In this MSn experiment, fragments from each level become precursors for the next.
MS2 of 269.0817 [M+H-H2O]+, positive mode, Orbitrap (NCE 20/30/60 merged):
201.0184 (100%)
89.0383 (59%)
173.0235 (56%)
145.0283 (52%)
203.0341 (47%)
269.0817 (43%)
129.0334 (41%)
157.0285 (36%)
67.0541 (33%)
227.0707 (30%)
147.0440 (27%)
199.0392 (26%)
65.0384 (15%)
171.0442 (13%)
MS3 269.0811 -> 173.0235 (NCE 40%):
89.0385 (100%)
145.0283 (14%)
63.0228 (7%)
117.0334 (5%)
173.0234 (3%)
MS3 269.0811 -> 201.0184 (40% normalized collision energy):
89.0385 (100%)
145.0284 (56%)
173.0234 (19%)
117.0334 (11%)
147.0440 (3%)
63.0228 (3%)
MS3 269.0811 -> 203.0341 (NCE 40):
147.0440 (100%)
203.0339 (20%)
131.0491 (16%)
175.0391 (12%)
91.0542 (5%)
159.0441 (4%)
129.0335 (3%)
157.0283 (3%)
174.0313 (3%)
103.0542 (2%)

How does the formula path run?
C16H13O4+ -(C6H8O)-> C10H5O3+
C16H13O4+ -(C5H8)-> C11H5O4+
C16H13O4+ -(C5H6)-> C11H7O4+
1. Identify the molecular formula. C16H14O5
2. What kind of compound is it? Phenylpropanoids and polyketides > Coumarins and derivatives > Furanocoumarins
3. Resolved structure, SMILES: O1C(COc2c3occc3cc3ccc(=O)oc23)C1(C)C
4. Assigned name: Heraclenin
